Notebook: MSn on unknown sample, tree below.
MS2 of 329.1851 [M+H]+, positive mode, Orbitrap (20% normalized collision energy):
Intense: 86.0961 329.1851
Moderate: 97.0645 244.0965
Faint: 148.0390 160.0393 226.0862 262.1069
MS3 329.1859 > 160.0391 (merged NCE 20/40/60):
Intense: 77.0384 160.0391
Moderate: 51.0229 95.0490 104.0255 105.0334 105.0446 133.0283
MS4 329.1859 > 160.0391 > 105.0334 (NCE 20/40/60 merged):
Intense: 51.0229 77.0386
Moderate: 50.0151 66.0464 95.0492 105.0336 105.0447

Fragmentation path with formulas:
C19H25N2O3+ -(C10H19NO)-> C9H6NO2+ -(C2HNO)-> C7H5O+
Predicted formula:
C19H24N2O3
Give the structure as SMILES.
O=C(CCCCCN1C(=O)c2ccccc2C1=O)NC1CCCC1
